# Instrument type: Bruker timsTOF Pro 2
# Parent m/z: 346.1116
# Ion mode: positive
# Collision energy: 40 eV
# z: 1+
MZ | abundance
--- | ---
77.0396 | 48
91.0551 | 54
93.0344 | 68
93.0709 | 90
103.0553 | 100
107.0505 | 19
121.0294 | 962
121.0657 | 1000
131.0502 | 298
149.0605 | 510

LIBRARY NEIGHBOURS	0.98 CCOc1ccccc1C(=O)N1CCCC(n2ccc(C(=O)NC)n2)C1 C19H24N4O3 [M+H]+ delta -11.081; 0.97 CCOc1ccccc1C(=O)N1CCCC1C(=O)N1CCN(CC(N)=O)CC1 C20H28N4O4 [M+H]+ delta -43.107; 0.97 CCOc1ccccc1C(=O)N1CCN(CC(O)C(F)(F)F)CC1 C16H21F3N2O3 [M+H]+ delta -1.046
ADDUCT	[M+H]+
FORMULA	C18H19NO4S
FRAGMENTS	149.0605 C9H9O2+, 121.0657 C8H9O+, 121.0294 C7H5O2+
DIAGNOSTIC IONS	91.0551 = benzyl/tropylium; 77.0396 = phenyl
SMILES	CCOc1ccccc1C(=O)N1CCS(=O)(=O)c2ccccc2C1
